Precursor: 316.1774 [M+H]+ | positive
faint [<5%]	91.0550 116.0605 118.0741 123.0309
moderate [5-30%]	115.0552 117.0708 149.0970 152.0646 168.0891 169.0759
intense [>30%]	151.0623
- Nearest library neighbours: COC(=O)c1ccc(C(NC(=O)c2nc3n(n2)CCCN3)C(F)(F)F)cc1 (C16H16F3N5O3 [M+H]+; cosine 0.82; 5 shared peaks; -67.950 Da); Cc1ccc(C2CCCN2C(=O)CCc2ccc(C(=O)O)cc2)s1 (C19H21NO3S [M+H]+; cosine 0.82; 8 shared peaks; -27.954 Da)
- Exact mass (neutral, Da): 315.1695
- Candidate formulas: C16H21N5O2 (+1.9 ppm), C12H26FNO7 (+2.5 ppm), C10H23F2N5O4 (-5.4 ppm), C12H27ClFN3O3 (-7.5 ppm), C9H26FN7S2 (+8.3 ppm); 24 CHNOPSFCl formulas within 10 ppm
- Neutral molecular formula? C16H21N5O2
- Main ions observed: 168.0891 C6H10N5O+; 151.0623 C6H7N4O+; 149.0970 C10H13O+; 117.0708 C9H9+; 115.0552 C9H7+
- What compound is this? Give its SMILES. COCC(C)(NC(=O)c1nc2n(n1)CCCN2)c1ccccc1
- Instrument: Bruker timsTOF Pro 2
- Energy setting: 40 eV
- CCS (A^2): 177.0
